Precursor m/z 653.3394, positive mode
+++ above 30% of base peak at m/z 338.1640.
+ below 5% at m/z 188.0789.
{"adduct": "[2M+Na]+", "formula": "C18H22FN3O", "fragments": "338.1640 C18H22FN3NaO+", "smiles": "O=C(c1cc2n(n1)CCC2)N(C)C(c1ccc(F)cc1)C(C)C", "instrument": "Bruker timsTOF Pro 2", "collision_energy": "60 eV", "ccs": "262.7"}
